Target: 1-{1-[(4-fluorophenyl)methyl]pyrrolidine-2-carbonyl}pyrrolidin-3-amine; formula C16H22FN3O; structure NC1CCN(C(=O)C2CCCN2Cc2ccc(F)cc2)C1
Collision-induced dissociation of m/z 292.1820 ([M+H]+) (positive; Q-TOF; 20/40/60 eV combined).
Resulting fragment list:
83.030	6
109.046	100
178.104	75
292.182	39
CCS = 164.4
